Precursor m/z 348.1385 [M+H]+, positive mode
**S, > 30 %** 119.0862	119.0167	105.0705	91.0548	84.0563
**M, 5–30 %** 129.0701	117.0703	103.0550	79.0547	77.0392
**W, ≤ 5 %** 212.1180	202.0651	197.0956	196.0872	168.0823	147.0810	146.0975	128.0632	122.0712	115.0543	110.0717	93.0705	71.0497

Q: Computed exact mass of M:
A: 347.1304
Q: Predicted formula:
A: C17H21N3O3S
Q: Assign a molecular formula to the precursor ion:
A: C17H22N3O3S+
Q: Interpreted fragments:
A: 119.0862 C9H11+; 119.0167 C4H7O2S+; 105.0705 C8H9+; 91.0548 C7H7+; 84.0563 C3H6N3+
Q: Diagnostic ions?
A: 91.0548 = benzyl/tropylium; 77.0392 = phenyl
Q: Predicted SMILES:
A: Cc1cccc(CCC(=O)Nc2ccnn2C2CCS(=O)(=O)C2)c1
Q: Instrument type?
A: Bruker timsTOF Pro 2
Q: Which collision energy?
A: 60 eV
Q: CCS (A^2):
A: 175.9
